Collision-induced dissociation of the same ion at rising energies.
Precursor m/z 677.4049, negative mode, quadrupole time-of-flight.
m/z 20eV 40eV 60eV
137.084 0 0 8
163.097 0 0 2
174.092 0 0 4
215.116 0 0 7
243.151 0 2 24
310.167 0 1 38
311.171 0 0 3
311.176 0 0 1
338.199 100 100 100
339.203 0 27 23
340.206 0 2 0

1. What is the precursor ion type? [2M-H]-
2. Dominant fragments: 338.199 C19H24N5O-, 310.167 C17H20N5O-, 243.151 C15H19N2O-
3. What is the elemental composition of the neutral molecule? C19H25N5O
4. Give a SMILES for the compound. Cc1nc(CN2CCN(C(=O)c3ccc(C4CCC4)cc3)CC2)n[nH]1
